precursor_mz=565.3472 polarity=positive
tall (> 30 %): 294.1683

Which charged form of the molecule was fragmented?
[2M+Na]+
What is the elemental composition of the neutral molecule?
C14H25NO4
Instrument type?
Bruker timsTOF Pro 2
Collision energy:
stepped 20/40/60 eV
CCS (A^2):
243.3
